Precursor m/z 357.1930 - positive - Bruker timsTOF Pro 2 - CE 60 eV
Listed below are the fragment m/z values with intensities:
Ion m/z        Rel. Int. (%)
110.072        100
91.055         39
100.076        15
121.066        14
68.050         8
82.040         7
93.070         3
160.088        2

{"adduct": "[M+H]+", "neutral_mass": "356.1848", "formula": "C19H24N4O3", "smiles": "COc1ccccc1CC(=O)N1CC(OC)CC1c1nnc2n1CCC2"}
